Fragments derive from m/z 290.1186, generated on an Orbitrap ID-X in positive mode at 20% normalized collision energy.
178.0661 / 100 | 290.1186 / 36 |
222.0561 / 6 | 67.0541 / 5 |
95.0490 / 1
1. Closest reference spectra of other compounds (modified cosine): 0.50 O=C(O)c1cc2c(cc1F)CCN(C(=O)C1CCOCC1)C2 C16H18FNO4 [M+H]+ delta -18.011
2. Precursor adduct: [M+H]+
3. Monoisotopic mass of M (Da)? 289.1114
4. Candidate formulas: C16H16FNO3 (-0.3 ppm), C14H18F3NS (+0.4 ppm), C7H18F2N5O3P (-0.7 ppm), C12H15N7S (+1.2 ppm); 17 CHNOPSFCl formulas within 5 ppm
5. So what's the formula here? C16H16FNO3
6. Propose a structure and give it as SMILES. O=C(O)c1ccc(F)c2c1CN(C(=O)C1CC=CC1)CC2
